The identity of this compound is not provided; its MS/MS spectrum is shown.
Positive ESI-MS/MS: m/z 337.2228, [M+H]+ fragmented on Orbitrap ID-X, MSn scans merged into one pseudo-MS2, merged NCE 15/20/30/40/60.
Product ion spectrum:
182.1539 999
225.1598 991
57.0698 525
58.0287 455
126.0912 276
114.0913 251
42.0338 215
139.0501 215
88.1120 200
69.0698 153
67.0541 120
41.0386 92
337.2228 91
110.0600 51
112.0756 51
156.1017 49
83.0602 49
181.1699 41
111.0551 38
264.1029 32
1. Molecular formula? C17H28N4O3
2. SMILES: CCCCN(C)C(=O)C1CCN(C(=O)c2cn(C)c(=O)n2C)CC1
